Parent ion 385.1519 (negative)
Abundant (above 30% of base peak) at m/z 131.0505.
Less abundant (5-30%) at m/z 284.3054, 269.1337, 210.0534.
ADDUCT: [M+HCOO]-
FORMULA: C18H20N4O3
FRAGMENTS: 131.0505 C9H7O-
NAME: 1-(5-methyl-1-benzofuran-2-carbonyl)-3-[(1H-1,2,3-triazol-1-yl)methyl]piperidin-3-ol
SMILES: Cc1ccc2oc(C(=O)N3CCCC(O)(Cn4ccnn4)C3)cc2c1
INSTRUMENT: Bruker timsTOF Pro 2
COLLISION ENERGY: 40 eV
CCS: 190.8
